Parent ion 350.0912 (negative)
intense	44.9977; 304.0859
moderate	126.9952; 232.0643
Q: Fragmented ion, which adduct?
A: [M+HCOO]-
Q: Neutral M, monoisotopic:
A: 305.0931
Q: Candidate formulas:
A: C15H16ClN3O2 (-0.4 ppm), C8H15F4N5OS (-1.1 ppm), C9H16F4N3O2P (+4.5 ppm), C8H13ClFN9O (+4.7 ppm); 22 CHNOPSFCl formulas within 5 ppm
Q: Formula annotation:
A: C15H16ClN3O2
Q: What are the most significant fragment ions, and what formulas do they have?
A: 304.0859 C15H15ClN3O2-; 232.0643 C12H11ClN3-; 126.9952 C6H4ClO-
Q: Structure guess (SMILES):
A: Cc1cc(CNC(=O)C(C)Oc2cccc(Cl)c2)ncn1
Q: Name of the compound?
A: 2-(3-chlorophenoxy)-N-[(6-methylpyrimidin-4-yl)methyl]propanamide
Q: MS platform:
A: Orbitrap ID-X
Q: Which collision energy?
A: 15% (normalized)
